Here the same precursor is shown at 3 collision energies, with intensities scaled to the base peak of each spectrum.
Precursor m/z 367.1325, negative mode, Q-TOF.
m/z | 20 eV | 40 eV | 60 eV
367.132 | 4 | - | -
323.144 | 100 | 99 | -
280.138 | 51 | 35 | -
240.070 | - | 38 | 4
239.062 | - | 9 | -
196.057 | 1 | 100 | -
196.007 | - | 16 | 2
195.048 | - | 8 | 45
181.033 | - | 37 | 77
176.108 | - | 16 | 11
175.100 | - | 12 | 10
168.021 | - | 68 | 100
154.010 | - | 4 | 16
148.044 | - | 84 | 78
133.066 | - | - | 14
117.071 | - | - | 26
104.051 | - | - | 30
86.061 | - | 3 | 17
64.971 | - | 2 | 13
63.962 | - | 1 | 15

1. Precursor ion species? [M-H]-
2. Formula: C17H24N2O5S
3. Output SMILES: CC(C)(C(=O)O)C(=O)NCc1cccc(S(=O)(=O)N2CCCCC2)c1
